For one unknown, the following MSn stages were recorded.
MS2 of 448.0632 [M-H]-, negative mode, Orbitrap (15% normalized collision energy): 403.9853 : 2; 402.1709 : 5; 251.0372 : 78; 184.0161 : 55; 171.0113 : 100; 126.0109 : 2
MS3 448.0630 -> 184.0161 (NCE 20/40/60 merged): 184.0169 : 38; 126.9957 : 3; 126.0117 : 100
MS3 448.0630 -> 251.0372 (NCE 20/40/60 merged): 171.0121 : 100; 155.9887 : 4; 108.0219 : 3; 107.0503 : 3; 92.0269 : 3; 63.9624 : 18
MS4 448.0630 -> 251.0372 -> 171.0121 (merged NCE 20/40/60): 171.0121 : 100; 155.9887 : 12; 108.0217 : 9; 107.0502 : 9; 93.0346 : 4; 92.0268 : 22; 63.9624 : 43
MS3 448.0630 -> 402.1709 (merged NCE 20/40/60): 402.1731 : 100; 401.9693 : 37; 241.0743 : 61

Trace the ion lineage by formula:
C21H19ClNO6S- -(C13H12O4S)-> C8H7ClNO2-
Q: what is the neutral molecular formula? C21H20ClNO6S
Candidate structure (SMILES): COc1ccc(S(=O)(=O)C(CNC(=O)COc2ccc(Cl)cc2)c2ccco2)cc1
